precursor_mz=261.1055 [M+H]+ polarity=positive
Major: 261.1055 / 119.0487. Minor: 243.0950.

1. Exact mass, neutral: 260.0983
2. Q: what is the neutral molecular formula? C14H16N2OS
3. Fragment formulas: 243.0950 C14H15N2S+; 119.0487 C8H7O+
4. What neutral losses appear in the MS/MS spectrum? H2O (water) to 243.0950
5. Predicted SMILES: Cc1ccccc1C(=O)Nc1ncc(C(C)C)s1
6. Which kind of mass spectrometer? Orbitrap ID-X
7. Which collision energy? NCE 20
